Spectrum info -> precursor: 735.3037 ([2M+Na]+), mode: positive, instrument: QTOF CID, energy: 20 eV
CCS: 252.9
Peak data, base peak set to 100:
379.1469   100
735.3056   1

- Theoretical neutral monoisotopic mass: 356.1570
- Best-fit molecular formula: C17H25FN2O3S
- Which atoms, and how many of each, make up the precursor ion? C34H50F2N4NaO6S2+
